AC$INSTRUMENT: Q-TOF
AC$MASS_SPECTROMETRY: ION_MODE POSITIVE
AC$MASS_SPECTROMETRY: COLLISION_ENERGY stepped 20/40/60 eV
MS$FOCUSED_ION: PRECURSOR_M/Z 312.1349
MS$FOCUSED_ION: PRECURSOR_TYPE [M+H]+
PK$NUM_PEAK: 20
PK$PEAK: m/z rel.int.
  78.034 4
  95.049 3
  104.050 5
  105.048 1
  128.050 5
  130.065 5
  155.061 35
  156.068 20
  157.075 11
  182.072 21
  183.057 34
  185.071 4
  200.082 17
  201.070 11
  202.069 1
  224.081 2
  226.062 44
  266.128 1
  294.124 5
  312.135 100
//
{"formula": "C17H17N3O3", "smiles": "O=C(NC1CCCC1C(=O)O)c1ccc(-c2ccccn2)nc1"}
